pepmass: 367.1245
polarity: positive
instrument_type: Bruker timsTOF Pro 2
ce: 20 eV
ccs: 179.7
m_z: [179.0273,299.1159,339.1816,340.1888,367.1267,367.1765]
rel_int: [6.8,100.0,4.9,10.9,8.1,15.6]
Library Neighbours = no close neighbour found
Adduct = [M+Na]+
Neutral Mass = 344.1348
Candidate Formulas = C11H25FN4O3S2 (+0.2 ppm), C16H19F3N2O3 (+1.5 ppm), C14H24N4O2S2 (+3.5 ppm), C10H20F3N6O2P (+4.5 ppm), C12H15F3N8O (+9.3 ppm); 71 CHNOPSFCl formulas within 10 ppm
Formula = C16H19F3N2O3
Precursor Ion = C16H19F3N2NaO3+
Smiles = O=C(NC1CCC(OC(F)F)C1)N1CCOc2cc(F)ccc2C1
